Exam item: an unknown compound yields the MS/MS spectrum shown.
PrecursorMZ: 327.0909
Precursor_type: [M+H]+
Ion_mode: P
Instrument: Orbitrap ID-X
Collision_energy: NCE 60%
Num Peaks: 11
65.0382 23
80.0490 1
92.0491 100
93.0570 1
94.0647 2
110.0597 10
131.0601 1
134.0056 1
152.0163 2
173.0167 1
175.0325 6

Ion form [M+H]+; neutral M computed as 327.0909 - 1.0073 = 326.0836.
Taking C16H14N4O2S from the 41 candidates at 5 ppm (-0.4 ppm error, RDBE 12).
Major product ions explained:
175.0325 C9H7N2S+, loss of C7H8N2O2
110.0597 C6H8NO+, loss of C10H7N3OS
92.0491 C6H6N+, loss of C10H9N3O2S
It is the C16H14N4O2S compound drawn as O=C(NCc1nccnc1-c1cccs1)OCc1cccnc1.
